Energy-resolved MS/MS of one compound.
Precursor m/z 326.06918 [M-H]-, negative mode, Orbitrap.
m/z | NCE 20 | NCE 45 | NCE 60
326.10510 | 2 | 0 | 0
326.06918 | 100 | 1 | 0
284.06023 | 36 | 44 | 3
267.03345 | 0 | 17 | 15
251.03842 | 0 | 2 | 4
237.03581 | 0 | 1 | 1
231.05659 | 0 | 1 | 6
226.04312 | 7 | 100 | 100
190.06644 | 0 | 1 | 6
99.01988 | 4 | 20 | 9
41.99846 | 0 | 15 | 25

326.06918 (C17H13ClN3O2-) dominates at low energy and 226.04312 (C14H9ClN-) at high energy.
Fragments: 284.06023 C15H11ClN3O-, 267.03345 C15H8ClN2O-, 226.04312 C14H9ClN-, 99.01988 C3H3N2O2-, 41.99846 CNO-
Formula: C17H14ClN3O2
Smiles: CC(=O)NNC(=O)c1[nH]c2ccc(Cl)cc2c1-c1ccccc1
